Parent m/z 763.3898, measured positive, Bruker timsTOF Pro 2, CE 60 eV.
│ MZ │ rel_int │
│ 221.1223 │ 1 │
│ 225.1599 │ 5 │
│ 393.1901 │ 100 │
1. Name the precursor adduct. [2M+Na]+
2. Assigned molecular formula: C20H26N4O3
3. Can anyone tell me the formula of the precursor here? C40H52N8NaO6+
4. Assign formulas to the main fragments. 393.1901 C20H26N4NaO3+; 225.1599 C12H21N2O2+
5. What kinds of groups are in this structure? amide, tertiary amine, nitrile, benzene ring, piperidine, morpholine
6. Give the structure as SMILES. CC(C(=O)Nc1ccccc1C#N)N1CCC(C(=O)N2CCOCC2)CC1
